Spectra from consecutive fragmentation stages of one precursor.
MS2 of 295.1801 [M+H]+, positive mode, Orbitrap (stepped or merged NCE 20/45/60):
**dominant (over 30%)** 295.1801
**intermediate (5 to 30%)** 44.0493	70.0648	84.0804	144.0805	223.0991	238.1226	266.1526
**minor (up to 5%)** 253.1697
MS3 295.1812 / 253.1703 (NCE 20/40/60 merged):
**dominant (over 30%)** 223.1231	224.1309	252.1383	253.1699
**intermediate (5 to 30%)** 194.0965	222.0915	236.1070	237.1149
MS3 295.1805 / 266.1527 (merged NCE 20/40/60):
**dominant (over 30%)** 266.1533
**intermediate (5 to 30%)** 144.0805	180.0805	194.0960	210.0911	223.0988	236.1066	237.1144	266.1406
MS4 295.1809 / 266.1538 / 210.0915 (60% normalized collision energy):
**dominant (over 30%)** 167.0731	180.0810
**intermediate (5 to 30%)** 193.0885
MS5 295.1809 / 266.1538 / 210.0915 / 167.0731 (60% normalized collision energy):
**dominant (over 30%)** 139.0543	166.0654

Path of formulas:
C19H23N2O+, minus C2H2O gives C17H21N2+
C19H23N2O+, minus CH3N gives C18H20NO+, minus C4H8 gives C14H12NO+, minus C2H3O gives C12H9N+
Formula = C19H22N2O
Np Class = Alkaloids; Tryptophan alkaloids
Smiles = CCC12CCCN3CCc4c(n(c5ccccc45)C(=O)C1)C32
Name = eburnamonine
Main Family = Apocynaceae
